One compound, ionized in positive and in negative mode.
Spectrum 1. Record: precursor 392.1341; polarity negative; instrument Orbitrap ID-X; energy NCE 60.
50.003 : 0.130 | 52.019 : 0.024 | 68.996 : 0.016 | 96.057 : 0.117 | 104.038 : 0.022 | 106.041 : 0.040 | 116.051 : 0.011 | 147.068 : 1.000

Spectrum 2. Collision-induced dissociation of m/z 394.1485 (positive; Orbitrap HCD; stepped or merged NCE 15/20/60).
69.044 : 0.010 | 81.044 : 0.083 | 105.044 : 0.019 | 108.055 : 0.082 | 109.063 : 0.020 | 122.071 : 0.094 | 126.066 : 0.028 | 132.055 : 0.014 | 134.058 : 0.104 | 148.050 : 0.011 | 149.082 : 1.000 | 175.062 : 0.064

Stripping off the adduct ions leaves 393.1414 from 392.1341 as [M-H]-, 393.1412 from 394.1485 as [M+H]+.
- Determine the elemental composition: C18H18F3N5O2
- Give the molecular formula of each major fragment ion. from the [M+H]+ precursor, 175.062 C8H7N4O+; 149.082 C7H9N4+; 134.058 C6H6N4+
- Structure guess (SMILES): Cc1cc2nccc(NC(=O)NCc3ccc(COCC(F)(F)F)cc3)n2n1
